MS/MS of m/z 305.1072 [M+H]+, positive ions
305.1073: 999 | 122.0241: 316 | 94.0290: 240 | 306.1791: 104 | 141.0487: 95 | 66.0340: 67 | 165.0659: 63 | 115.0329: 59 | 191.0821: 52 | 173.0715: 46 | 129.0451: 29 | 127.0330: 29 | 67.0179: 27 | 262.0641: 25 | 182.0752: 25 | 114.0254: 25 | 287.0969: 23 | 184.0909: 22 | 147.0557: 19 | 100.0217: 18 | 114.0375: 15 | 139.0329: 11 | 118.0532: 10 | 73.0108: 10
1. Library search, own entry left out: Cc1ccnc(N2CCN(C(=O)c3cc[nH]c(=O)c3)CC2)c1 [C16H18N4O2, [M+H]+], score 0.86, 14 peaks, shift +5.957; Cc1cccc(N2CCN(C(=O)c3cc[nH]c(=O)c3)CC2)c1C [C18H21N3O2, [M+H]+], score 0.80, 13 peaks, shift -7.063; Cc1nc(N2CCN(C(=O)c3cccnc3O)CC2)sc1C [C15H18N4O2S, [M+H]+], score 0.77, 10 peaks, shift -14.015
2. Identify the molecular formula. C14H16N4O2S
3. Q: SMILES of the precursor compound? Cc1csc(N2CCN(C(=O)c3cc[nH]c(=O)c3)CC2)n1
4. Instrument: Bruker timsTOF Pro 2
5. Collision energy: 20/40/60 eV combined
6. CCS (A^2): 171.4
